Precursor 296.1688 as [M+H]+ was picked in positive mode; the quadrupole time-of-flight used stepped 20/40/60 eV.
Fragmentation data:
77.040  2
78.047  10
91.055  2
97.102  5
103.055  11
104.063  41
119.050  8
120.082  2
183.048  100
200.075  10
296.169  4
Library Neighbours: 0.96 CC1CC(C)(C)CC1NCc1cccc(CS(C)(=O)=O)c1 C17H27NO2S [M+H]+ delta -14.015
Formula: C16H25NO2S
Precursor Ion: C16H26NO2S+
Groups: sulfone; secondary amine; benzene ring
Smiles: CCC(NCc1cccc(CS(C)(=O)=O)c1)C1CCC1
